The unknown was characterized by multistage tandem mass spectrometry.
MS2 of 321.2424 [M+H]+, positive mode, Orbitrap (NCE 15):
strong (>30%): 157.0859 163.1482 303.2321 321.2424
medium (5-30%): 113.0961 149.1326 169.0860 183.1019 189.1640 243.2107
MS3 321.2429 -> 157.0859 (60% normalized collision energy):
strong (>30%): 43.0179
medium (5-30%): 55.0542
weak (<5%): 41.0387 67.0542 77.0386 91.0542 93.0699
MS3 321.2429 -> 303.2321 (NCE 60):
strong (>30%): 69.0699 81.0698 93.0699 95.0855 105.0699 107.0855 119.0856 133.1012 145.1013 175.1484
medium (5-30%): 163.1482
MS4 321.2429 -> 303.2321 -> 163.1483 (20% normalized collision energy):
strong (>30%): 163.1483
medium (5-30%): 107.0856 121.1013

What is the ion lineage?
C20H33O3+ -(C12H20)-> C8H13O3+
C20H33O3+ -(H2O)-> C20H31O2+ -(C8H12O2)-> C12H19+
{"formula": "C20H32O3", "name": "Grindelic acid", "smiles": "CC1=CCC2C(C)(C)CCCC2(C)C12CCC(C)(CC(=O)O)O2", "main_family": "Asteraceae"}
